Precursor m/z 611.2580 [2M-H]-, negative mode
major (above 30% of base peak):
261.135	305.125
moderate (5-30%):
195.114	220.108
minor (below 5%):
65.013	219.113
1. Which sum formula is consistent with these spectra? C14H18N4O4
2. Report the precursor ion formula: C28H35N8O8-
3. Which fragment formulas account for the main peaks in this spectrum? 305.125 C14H17N4O4-; 261.135 C13H17N4O2-; 195.114 C10H15N2O2-
4. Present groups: carboxylic acid; amide; lactam; pyrazole
5. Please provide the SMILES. O=C(O)c1cc(NC(=O)C2CC(=O)N(C3CCCC3)C2)[nH]n1
6. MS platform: Bruker timsTOF Pro 2
7. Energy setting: 40 eV
8. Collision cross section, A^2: 274.2
